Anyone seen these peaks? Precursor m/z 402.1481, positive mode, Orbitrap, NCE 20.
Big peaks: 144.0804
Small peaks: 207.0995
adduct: [M+H]+
formula: C20H23N3O4S
fragments: 144.0804 C10H10N+
smiles: CCOc1ccc(NC(C)=O)cc1S(=O)(=O)NCCc1c[nH]c2ccccc12
